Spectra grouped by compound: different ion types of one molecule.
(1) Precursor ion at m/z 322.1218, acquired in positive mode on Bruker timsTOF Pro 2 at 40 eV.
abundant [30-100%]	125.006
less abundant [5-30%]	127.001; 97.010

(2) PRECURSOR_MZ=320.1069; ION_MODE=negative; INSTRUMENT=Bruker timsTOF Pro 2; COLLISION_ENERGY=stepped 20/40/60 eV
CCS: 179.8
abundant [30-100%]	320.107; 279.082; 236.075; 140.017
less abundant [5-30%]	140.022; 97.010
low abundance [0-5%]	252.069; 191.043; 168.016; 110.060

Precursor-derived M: 321.1145 from 322.1218 as [M+H]+, 321.1142 from 320.1069 as [M-H]-.
1. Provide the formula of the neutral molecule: C15H19N3O3S
2. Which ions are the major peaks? from the [M+H]+ precursor, 125.006 C6H5OS+, 97.010 C5H5S+
3. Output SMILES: Cc1noc(C(NC(=O)c2cscc2C)C2CCOCC2)n1
